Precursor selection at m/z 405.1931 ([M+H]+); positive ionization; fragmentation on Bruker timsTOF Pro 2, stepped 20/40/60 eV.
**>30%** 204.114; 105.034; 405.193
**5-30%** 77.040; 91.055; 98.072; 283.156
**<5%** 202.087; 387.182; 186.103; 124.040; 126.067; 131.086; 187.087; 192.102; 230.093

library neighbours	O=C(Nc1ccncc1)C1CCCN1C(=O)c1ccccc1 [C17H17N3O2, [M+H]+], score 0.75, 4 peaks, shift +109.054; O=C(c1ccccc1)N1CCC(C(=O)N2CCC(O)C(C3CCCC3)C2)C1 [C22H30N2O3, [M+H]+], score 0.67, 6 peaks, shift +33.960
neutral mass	404.1848
candidate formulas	C13H33N4O6PS (0.0 ppm), C23H24N4O3 (+2.4 ppm), C12H30ClFN8O2S (-6.6 ppm), C11H29ClN8O6 (-10.0 ppm); 119 CHNOPSFCl formulas within 10 ppm
formula	C23H24N4O3
fragments	387.182 C23H23N4O2+; 283.156 C16H19N4O+; 204.114 C11H14N3O+; 105.034 C7H5O+; 98.072 C4H8N3+; 91.055 C7H7+; 77.040 C6H5+
groups	amide; lactam; benzene ring
smiles	CC(CNC(=O)c1ccccc1)c1noc(C2CCN(Cc3ccccc3)C2=O)n1
name	N-{2-[5-(1-benzyl-2-oxopyrrolidin-3-yl)-1,2,4-oxadiazol-3-yl]propyl}benzamide
